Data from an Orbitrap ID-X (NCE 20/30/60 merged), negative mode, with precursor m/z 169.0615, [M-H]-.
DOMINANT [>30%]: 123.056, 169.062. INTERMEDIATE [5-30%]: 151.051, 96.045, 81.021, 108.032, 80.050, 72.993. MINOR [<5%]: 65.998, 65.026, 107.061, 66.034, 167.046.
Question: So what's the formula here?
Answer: C7H10N2O3
Question: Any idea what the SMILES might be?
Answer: Cn1cc(CC(O)C(=O)O)cn1
Question: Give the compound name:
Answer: 2-hydroxy-3-(1-methyl-1H-pyrazol-4-yl)propanoic acid
